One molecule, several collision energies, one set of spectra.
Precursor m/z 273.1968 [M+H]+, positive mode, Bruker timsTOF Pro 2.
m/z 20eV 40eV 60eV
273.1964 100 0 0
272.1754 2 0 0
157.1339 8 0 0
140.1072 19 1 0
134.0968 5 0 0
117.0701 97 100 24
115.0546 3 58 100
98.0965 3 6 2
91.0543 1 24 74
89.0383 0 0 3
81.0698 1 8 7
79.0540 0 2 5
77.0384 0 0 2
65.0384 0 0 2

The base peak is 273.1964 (C17H25N2O+) when the collision energy is low and 115.0546 (C9H7+) when it is high.
Formula: C17H24N2O. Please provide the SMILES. CC(=O)NC1CCC(NCC2Cc3ccccc32)CC1.
